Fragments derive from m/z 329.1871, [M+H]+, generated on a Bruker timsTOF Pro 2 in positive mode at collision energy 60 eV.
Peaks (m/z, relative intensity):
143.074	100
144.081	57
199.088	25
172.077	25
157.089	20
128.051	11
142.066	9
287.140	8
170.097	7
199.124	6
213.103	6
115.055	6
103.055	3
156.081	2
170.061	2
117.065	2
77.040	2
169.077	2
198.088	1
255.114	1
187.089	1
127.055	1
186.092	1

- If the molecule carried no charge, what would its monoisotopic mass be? 328.1787
- Elemental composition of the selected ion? C19H25N2O3+
- Formula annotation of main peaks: 199.088 C12H11N2O+; 172.077 C11H10NO+; 144.081 C10H10N+; 143.074 C10H9N+; 128.051 C9H6N+
- Assign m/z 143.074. C10H9N+
- Interpret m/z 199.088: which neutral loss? C7H14O2
- Which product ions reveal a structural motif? 77.040 = phenyl
- Determine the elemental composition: C19H24N2O3
- What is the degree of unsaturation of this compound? 9
- Anyone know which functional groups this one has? amide, benzene ring, pyridine, morpholine
- Putative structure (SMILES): Cc1ccc2cc(C(=O)N3CCOC(COC(C)C)C3)ccc2n1
